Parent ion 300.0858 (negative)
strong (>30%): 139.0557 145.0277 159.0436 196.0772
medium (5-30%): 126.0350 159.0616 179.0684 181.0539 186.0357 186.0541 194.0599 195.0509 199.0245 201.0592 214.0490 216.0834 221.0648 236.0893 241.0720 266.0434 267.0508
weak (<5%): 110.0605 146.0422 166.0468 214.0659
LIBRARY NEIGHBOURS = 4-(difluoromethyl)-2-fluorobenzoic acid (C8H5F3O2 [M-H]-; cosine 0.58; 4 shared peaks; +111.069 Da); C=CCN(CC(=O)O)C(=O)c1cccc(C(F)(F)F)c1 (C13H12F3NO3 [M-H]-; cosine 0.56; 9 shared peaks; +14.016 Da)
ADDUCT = [M-H]-
FORMULA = C14H14F3NO3
NAME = 1-[methyl({[3-(trifluoromethyl)phenyl]methyl})carbamoyl]cyclopropane-1-carboxylic acid
SMILES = CN(Cc1cccc(C(F)(F)F)c1)C(=O)C1(C(=O)O)CC1
INSTRUMENT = Bruker timsTOF Pro 2
COLLISION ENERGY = 40 eV
CCS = 167.8
